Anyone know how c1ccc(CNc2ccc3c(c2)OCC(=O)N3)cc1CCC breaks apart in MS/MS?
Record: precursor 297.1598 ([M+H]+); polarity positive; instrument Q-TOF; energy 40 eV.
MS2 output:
[77.039, 3] [C6H5+], [79.055, 5] [C6H7+], [91.055, 24] [C7H7+], [103.055, 4] [C8H7+], [104.062, 2] [C8H8+], [105.070, 58] [C8H9+], [131.086, 2] [C10H11+], [133.102, 100] [C10H13+], [136.063, 2] [C7H8N2O+], [164.058, 6] [C8H8N2O2+]
Collision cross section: 180.4
